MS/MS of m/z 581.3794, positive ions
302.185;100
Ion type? [2M+Na]+. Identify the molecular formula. C15H25N3O2. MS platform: Bruker timsTOF Pro 2. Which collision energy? 20/40/60 eV combined. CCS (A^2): 249.8.
